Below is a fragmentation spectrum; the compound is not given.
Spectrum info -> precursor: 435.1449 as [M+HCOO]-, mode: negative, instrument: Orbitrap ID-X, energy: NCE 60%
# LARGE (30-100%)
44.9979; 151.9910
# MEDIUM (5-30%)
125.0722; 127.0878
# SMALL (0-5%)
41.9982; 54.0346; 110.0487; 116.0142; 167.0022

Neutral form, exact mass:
390.1459
Peak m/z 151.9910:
C7H3ClNO-
Which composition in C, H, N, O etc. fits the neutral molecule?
C19H23ClN4O3
Rings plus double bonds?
10
Proposed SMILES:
CN(CC(=O)NC1CC1)C(=O)C1CCN(c2noc3ccc(Cl)cc23)CC1
